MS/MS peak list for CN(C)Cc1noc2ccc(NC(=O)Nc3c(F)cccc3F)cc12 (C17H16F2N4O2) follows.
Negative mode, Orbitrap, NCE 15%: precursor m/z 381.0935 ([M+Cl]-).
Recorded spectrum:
- dominant: 128.031 132.032 345.115
- intermediate: 190.097 325.109 381.097
- minor: 268.051
